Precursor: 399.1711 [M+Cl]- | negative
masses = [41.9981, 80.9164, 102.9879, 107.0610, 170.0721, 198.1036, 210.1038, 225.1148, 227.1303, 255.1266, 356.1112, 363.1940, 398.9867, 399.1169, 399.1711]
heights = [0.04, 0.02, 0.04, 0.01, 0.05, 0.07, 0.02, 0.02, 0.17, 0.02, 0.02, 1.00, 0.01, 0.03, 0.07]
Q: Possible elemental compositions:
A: C22H27F3O (+0.8 ppm), C20H24N6O (+1.5 ppm), C12H25F5N6O (+1.9 ppm), C12H28N8O3S (+3.3 ppm), C12H28F4N6S (-4.2 ppm); 23 CHNOPSFCl formulas within 5 ppm
Q: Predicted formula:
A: C20H24N6O
Q: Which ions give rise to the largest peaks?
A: 363.1940 C20H23N6O-, 227.1303 C13H15N4-, 198.1036 C12H12N3-, 170.0721 C10H8N3-, 41.9981 CNO-
Q: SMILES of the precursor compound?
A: CC(C)(C(=O)N1CCC(c2nc(-c3ccccc3)n[nH]2)CC1)c1cnc[nH]1
Q: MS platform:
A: Orbitrap ID-X
Q: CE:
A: stepped or merged NCE 15/20/60
